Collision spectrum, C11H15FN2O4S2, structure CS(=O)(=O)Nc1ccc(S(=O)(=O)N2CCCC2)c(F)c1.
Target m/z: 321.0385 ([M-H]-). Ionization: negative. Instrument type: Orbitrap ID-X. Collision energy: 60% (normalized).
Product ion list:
high [above 30% of base peak]: 109.033,187.011
mid [5-30%]: 63.962 [O2S-],76.970 [CHO2S-],88.019 [C6H2N-],89.027 [C6H3N-],120.009,140.015,172.995
low [below 5%]: 78.986 [CH3O2S-],108.025 [C6H3FN-],112.020,134.028 [C4H8NO2S-],203.006,242.054 [C10H11FN2O2S-],243.062 [C10H12FN2O2S-]
